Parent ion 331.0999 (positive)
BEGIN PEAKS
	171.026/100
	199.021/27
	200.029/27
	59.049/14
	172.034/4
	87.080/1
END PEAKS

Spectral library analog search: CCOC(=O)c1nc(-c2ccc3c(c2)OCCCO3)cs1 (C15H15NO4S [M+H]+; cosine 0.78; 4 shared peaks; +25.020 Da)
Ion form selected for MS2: [M+H]+
Formulas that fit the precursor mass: C18H18O4S (+0.1 ppm), C10H20ClFN4O3S (-0.7 ppm), C9H17F6N2O2P (-1.7 ppm), C11H24ClN2O3PS (-2.3 ppm), C20H20Cl2 (-4.8 ppm); 42 CHNOPSFCl formulas within 5 ppm
Neutral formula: C18H18O4S
What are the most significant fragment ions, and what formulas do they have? 200.029 C12H8OS+, 199.021 C12H7OS+, 172.034 C11H8S+, 171.026 C11H7S+, 59.049 C3H7O+
Structure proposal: [s+]1([O-])c2ccccc2c2cccc(OC(C)(C)C(=O)OCC)c21
Instrument: Orbitrap ID-X
CE: NCE 60
